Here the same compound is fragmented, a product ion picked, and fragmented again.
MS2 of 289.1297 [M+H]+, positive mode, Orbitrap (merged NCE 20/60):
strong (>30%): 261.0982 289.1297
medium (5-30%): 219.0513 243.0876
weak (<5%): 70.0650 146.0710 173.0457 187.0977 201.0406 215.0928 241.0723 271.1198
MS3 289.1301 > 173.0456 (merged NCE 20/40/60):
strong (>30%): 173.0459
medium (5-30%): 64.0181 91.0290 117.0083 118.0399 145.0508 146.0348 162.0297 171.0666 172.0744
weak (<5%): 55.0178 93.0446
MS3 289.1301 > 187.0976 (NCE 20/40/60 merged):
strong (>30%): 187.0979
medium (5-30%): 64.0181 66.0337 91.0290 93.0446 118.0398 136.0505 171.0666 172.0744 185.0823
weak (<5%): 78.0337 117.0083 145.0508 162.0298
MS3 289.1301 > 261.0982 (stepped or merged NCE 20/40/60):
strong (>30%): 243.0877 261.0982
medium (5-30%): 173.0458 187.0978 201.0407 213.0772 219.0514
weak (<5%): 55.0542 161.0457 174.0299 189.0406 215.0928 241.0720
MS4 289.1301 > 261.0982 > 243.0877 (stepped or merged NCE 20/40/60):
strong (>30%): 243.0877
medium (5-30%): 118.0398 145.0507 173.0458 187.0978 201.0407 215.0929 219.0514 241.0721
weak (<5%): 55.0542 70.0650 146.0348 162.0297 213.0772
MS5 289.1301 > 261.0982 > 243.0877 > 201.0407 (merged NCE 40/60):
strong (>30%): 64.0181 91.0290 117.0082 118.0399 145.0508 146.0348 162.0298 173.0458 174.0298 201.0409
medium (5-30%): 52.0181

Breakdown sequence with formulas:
C14H17N4O3+ -(C6H12O2)-> C8H5N4O+
C14H17N4O3+ -(C4H6O3)-> C10H11N4+
C14H17N4O3+ -(C2H4)-> C12H13N4O3+ -(H2O)-> C12H11N4O2+ -(C3H6)-> C9H5N4O2+
Based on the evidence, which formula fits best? C14H16N4O3. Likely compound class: Pyridopyrimidines. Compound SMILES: CCn1cc(C(=O)O)c(=O)c2cnc(N3CCCC3)nc21. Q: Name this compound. piromidic acid.
